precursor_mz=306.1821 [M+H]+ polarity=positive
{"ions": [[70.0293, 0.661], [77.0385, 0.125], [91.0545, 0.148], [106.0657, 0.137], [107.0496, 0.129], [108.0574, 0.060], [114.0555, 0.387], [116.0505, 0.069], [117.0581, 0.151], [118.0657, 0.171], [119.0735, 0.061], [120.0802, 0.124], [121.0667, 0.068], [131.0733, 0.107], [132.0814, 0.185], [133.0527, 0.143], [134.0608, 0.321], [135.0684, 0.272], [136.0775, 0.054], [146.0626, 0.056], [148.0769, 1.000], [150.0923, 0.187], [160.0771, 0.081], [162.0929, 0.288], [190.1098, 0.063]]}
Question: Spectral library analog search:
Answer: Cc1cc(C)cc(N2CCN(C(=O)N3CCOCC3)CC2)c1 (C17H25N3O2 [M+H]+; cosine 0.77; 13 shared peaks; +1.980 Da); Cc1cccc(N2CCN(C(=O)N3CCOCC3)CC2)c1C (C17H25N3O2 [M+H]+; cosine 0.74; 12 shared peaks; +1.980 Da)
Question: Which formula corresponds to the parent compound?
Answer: C16H23N3O3
Question: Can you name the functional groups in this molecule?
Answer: methoxy; aniline nitrogen; urea; benzene ring; piperazine; morpholine
Question: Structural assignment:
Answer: COc1cccc(N2CCN(C(=O)N3CCOCC3)CC2)c1
Question: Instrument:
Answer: Bruker timsTOF Pro 2
Question: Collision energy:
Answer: 60 eV
Question: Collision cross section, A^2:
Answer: 172.8
